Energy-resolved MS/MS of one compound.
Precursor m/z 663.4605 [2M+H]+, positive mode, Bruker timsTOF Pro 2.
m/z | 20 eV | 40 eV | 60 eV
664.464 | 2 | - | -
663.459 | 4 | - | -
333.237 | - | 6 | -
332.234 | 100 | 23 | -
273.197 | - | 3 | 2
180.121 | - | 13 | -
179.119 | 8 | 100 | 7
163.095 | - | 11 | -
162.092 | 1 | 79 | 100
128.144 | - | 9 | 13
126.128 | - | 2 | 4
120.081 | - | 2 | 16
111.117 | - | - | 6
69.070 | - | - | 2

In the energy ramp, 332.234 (C19H30N3O2+) starts as the base peak and 162.092 (C10H12NO+) ends as it.
- MS2 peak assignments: 332.234 C19H30N3O2+; 179.119 C10H15N2O+; 162.092 C10H12NO+; 128.144 C8H18N+; 120.081 C8H10N+
- Predicted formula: C19H29N3O2
- Which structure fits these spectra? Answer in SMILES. CC(=O)NCc1cccc(CNC(=O)NCC2CCC(C)CC2)c1
- Compound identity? N-({3-[({[(4-methylcyclohexyl)methyl]carbamoyl}amino)methyl]phenyl}methyl)acetamide
